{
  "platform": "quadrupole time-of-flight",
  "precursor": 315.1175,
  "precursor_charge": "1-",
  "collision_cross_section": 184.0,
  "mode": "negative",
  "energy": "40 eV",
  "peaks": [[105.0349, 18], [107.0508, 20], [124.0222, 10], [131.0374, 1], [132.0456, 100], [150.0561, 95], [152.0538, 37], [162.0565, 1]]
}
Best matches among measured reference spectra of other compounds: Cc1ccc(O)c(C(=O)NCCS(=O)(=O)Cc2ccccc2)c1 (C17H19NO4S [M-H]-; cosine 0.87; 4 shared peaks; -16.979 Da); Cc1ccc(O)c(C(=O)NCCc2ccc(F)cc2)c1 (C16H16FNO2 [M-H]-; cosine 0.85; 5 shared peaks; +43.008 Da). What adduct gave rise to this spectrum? [M-H]-. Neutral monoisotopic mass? 316.1245. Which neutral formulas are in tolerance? C17H20N2O2S (+0.7 ppm), C9H24N4O4S2 (+2.8 ppm), C14H21FN2O3S (-2.9 ppm); 53 CHNOPSFCl formulas within 10 ppm. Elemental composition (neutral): C17H20N2O2S. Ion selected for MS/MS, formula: C17H19N2O2S-. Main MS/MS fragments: 152.0538 C8H10NS-, 150.0561 C8H8NO2-, 132.0456 C8H6NO-. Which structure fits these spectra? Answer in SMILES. Cc1ccc(O)c(C(=O)NCCc2nc3c(s2)CCCC3)c1.
